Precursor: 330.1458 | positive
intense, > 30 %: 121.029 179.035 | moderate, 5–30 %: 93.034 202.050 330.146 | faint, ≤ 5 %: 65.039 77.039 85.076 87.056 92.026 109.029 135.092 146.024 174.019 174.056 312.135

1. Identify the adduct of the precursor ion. [M+H]+
2. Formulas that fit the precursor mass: C12H22F3N3O2S (+0.1 ppm), C9H21ClFN7O3 (+2.1 ppm), C17H19N3O4 (+2.9 ppm), C10H16FN9O3 (+7.6 ppm); 46 CHNOPSFCl formulas within 10 ppm
3. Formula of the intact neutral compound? C17H19N3O4
4. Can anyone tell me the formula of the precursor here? C17H20N3O4+
5. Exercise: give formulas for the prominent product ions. 202.050 C11H8NO3+; 179.035 C9H7O4+; 121.029 C7H5O2+; 93.034 C6H5O+
6. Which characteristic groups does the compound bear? carboxylic acid; amide; benzene ring; pyrazole
7. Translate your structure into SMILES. O=C(O)COc1ccc(C(=O)NC2CCCC2n2cccn2)cc1
8. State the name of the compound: rac-2-(4-{[(1R,2S)-2-(1H-pyrazol-1-yl)cyclopentyl]carbamoyl}phenoxy)acetic acid
9. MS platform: Bruker timsTOF Pro 2
10. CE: 20/40/60 eV combined
11. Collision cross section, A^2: 180.9
